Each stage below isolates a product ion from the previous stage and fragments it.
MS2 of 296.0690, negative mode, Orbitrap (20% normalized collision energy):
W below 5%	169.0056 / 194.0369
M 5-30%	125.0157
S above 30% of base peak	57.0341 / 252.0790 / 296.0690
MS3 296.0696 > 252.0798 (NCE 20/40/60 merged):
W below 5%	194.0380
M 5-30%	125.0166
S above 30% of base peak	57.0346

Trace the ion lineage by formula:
C14H15ClNO4- -(CO2)-> C13H15ClNO2-
Which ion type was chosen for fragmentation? [M-H]-
What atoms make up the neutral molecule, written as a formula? C14H16ClNO4
Putative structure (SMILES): Cc1cccc(C(=O)N2CCOCC2CC(=O)O)c1Cl
